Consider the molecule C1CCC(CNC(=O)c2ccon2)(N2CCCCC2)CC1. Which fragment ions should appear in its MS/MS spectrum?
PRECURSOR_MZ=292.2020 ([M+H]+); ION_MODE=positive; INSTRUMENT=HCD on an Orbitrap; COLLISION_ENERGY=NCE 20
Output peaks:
86.0960 78 C5H12N+
95.0852 7 C7H11+
113.0341 4 C4H5N2O2+
125.0341 5 C5H5N2O2+
207.1125 40 C11H15N2O2+
292.2018 100 C16H26N3O2+
